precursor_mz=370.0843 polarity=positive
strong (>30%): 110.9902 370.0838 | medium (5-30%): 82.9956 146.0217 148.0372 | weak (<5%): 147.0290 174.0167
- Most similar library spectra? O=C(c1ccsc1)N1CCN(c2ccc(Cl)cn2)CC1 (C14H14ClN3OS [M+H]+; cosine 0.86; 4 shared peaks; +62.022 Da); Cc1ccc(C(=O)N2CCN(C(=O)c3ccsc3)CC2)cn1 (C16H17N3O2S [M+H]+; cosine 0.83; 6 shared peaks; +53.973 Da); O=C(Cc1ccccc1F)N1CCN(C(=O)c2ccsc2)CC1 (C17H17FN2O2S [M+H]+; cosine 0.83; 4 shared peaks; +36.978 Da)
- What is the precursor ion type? [M+H]+
- Give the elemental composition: C16H14F3N3O2S
- Going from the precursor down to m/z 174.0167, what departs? C9H12N2OS
- Identify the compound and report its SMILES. N1(C(=O)c2ccsc2)CCN(C(=O)c2ccncc2C(F)(F)F)CC1
- Which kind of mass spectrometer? Bruker timsTOF Pro 2
- Collision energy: stepped 20/40/60 eV
- Collision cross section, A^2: 181.1
